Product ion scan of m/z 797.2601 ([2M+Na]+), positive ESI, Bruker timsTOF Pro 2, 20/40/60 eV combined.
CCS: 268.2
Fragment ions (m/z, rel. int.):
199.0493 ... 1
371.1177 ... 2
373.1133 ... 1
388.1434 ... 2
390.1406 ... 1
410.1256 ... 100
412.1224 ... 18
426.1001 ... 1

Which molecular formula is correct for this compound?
C20H22ClN3O3
